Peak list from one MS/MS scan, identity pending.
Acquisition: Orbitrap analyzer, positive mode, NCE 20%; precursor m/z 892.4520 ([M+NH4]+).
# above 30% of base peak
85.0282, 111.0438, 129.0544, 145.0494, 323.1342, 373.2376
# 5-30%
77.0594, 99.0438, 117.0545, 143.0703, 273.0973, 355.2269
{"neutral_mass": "874.4198", "precursor_ion": "C42H70NO19+", "formula": "C42H66O19", "rdbe": "10", "class": "Steroid lactones", "groups": "lactone; alcohol; methoxy; glycoside; steroid-type tetracycle", "smiles": "COC1C(O)C(OC2CCC3(C)C(CCC4C3CCC35COC6(COC(=O)C6)C3CCC45O)C2)OC(C)C1OC1OC(CO)C(OC2OC(CO)C(O)C(O)C2O)C(O)C1O"}
